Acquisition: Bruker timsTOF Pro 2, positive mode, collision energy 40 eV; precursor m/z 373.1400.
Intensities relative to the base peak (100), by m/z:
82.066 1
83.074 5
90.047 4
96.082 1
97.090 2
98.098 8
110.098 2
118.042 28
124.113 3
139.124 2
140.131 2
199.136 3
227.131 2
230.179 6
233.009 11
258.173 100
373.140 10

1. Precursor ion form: [M+H]+
2. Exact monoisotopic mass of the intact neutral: 372.1319
3. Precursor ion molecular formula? C17H23F2N2O3S+
4. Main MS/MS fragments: 258.173 C16H22N2O+, 233.009 C9H7F2O3S+, 98.098 C6H12N+
5. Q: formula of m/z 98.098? C6H12N+
6. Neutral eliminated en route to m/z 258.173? CHF2O2S
7. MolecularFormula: C17H22F2N2O3S
8. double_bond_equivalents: 7
9. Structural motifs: amide, tertiary amine, benzene ring, pyrrolidine
10. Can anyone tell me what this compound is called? 3-[4-(difluoromethanesulfonylmethyl)benzoyl]-9-methyl-3,9-diazabicyclo[4.2.1]nonane
11. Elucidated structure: CN1C2CCC1CN(C(=O)c1ccc(CS(=O)(=O)C(F)F)cc1)CC2
